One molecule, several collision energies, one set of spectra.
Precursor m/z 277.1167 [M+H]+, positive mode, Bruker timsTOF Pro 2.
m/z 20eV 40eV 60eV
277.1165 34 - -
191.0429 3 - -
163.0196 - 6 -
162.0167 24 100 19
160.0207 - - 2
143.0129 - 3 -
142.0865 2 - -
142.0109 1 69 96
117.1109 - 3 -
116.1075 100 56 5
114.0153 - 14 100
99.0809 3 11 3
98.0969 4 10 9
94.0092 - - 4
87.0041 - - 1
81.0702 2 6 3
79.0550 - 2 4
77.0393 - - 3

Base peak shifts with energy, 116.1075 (C6H14NO+) first, then 114.0153 (C5H2F2N+) at the top of the ramp.
Question: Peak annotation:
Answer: 162.0167 C6H3F3NO+; 116.1075 C6H14NO+; 114.0153 C5H2F2N+; 99.0809 C6H11O+
Question: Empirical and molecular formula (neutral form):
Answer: C12H15F3N2O2
Question: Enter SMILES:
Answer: O=C(NCCC1CCOC1)c1ccc(C(F)(F)F)[nH]1
